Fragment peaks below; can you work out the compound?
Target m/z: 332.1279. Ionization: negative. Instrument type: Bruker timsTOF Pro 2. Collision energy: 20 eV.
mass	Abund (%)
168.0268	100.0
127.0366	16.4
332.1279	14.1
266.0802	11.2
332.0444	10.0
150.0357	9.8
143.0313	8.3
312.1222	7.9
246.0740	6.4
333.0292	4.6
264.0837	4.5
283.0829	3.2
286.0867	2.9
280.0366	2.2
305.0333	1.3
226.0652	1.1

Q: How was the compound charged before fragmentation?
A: [M-H]-
Q: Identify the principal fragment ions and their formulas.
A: 266.0802 C14H11F3NO-; 168.0268 C8H4F2NO-; 150.0357 C8H5FNO-; 143.0313 C7H5F2O-; 127.0366 C7H5F2-
Q: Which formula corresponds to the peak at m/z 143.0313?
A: C7H5F2O-
Q: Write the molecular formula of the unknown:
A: C16H19F4NO2
Q: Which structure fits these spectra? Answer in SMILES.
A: CCOc1ccccc1C(F)(F)C(=O)NCC1CCC(F)(F)C1
Q: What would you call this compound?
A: N-[(3,3-difluorocyclopentyl)methyl]-2-(2-ethoxyphenyl)-2,2-difluoroacetamide
